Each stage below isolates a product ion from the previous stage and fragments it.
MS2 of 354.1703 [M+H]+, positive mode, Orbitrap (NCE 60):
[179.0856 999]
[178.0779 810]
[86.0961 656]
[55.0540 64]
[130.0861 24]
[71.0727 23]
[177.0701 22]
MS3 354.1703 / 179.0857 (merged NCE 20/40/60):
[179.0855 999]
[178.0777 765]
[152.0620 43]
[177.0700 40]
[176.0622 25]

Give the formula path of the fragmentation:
C21H24NO4+, minus C7H13NO4 gives C14H11+
FORMULA: C21H23NO4
NAME: Fmoc-N-Me-Val-OH
SMILES: CC(C)C(C(=O)O)N(C)C(=O)OCC1c2ccccc2-c2ccccc21
